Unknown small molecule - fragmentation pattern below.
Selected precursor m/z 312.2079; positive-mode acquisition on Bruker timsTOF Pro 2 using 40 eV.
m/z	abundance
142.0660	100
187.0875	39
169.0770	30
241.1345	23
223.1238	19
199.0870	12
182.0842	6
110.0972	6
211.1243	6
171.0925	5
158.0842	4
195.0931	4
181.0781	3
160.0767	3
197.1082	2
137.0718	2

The [M+H]+ assignment implies a neutral mass of 312.2079 - 1.0073 = 311.2006 Da.
15 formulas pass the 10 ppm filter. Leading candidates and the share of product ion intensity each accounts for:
C11H27ClFN7 +1.8 ppm, 30%
C19H25N3O +2.8 ppm, 99%
C9H23F2N9O +4.1 ppm, 94%
C11H29N5O3S +4.9 ppm, 28%
C12H22FN9 +7.7 ppm, 31%
The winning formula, C19H25N3O, shows a +2.8 ppm deviation and RDBE 9.
Candidate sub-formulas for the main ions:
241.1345 C15H17N2O+, loss of pyrrolidine (C4H9N)
223.1238 C15H15N2+, loss of C4H11NO
187.0875 C11H11N2O+, loss of C8H15N
169.0770 C11H9N2+, loss of C8H17NO
142.0660 C10H8N+, loss of C9H18N2O
The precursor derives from {2-[4-(pyrrolidin-1-yl)piperidin-1-yl]quinolin-3-yl}methanol (C19H25N3O), SMILES OCc1cc2ccccc2nc1N1CCC(N2CCCC2)CC1.
